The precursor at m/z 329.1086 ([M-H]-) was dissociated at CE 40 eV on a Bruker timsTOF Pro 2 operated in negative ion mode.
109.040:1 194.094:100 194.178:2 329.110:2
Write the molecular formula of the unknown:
C16H18N4O2S
RDB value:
10
Which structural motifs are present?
amide, lactam, benzene ring
Molecular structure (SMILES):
c1ccc(-c2nsc(NC(=O)C(CC)N3CCCC3=O)n2)cc1
